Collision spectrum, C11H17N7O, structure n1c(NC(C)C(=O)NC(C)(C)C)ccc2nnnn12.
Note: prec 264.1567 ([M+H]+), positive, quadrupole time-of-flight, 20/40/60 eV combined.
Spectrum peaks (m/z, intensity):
strong (>30%): 163.073 [C6H7N6+] 264.157 [C11H18N7O+]
medium (5-30%): 73.053 80.050 [C5H6N+] 107.061 [C6H7N2+] 129.115 137.083 152.082
Ion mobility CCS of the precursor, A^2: 169.8
